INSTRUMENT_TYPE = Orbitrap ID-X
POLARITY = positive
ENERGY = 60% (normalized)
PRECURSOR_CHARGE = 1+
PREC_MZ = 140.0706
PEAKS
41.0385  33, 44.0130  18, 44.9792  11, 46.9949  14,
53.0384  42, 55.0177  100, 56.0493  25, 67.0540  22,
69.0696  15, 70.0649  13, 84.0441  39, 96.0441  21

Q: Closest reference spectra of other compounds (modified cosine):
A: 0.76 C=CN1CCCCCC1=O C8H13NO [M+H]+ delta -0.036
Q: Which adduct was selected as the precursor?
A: [M+H]+
Q: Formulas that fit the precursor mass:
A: C7H9NO2 (0.0 ppm)
Q: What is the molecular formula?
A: C7H9NO2
Q: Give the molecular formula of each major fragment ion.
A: 84.0441 C4H6NO+, 56.0493 C3H6N+, 55.0177 C3H3O+, 53.0384 C4H5+, 41.0385 C3H5+
Q: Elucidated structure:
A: O=C1CCC2CCC(=O)N12
Q: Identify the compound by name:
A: Rolziracetam
